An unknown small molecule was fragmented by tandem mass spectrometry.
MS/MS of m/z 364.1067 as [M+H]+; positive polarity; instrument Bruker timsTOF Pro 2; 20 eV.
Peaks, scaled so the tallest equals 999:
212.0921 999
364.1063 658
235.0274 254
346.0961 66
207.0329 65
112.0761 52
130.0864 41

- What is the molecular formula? C17H18ClN3O4
- In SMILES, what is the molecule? O=C(O)C1CCCN(C(=O)CCc2nc(-c3ccc(Cl)cc3)no2)C1
- Compound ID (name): 1-{3-[3-(4-chlorophenyl)-1,2,4-oxadiazol-5-yl]propanoyl}piperidine-3-carboxylic acid
